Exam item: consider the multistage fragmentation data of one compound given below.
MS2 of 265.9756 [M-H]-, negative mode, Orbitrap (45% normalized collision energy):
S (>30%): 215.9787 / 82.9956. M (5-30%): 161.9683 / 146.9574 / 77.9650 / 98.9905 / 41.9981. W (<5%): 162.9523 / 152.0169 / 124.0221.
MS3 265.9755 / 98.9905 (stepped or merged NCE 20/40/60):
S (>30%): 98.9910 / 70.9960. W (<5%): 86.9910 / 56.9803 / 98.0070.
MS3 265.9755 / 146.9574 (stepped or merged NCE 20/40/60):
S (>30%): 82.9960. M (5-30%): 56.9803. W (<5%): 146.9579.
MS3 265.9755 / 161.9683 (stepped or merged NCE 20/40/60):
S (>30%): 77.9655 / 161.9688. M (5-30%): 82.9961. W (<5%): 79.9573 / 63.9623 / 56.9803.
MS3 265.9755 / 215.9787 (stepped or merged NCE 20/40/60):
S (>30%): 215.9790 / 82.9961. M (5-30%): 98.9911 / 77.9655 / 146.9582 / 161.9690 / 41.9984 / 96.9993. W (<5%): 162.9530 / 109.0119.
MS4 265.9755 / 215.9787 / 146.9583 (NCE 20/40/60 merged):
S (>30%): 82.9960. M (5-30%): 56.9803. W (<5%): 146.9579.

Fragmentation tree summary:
C8H6F2NO3S2-, minus C4H3F2NO gives C4H3O2S2-
C8H6F2NO3S2-, minus C4H2F2O gives C4H4NO2S2-
C8H6F2NO3S2-, minus CF2 gives C7H6NO3S2-, minus C3H3NO gives C4H3O2S2-
Formula	C8H7F2NO3S2
Smiles	O=C(NS(=O)(=O)c1cccs1)C1CC1(F)F
